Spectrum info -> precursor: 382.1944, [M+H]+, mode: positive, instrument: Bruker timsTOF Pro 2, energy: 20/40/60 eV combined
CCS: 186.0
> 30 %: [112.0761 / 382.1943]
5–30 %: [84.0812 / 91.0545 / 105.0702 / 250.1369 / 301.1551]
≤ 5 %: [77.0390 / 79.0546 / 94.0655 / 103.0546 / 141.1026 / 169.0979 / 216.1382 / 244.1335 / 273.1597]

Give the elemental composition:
C19H25F2N3O3
Identify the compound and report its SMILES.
N(CC(=O)NCC(F)F)C(=O)C1CCN(C(=O)CCc2ccccc2)CC1
